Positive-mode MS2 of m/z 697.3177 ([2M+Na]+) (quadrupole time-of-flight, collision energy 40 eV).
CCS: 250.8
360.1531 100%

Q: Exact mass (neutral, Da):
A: 337.1638
Q: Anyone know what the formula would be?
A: C16H23N3O5
Q: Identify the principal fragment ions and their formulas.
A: 360.1531 C16H23N3NaO5+
